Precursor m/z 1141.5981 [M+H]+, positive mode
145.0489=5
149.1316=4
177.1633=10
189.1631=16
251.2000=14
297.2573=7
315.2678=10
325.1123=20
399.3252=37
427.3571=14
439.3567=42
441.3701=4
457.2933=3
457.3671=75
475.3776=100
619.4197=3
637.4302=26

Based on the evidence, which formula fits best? C54H92O25
Write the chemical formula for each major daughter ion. 325.1123 C12H21O10+; 145.0489 C6H9O4+
Class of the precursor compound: Lipids and lipid-like molecules > Prenol lipids
Anyone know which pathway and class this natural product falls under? Terpenoids / Triterpenoids / Oleanane triterpenoids
What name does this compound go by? Hosenkoside K
Write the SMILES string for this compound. CC(COC1OC(CO)C(O)C(O)C1O)C1CCC2(CCC3(C)C(CCC4C5(C)CCC(OC6OC(CO)C(O)C(O)C6OC6OC(CO)C(O)C(O)C6O)C(C)(COC6OC(CO)C(O)C(O)C6O)C5CCC43C)C2O)CO1
MS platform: Orbitrap ID-X
Which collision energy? 15% (normalized)
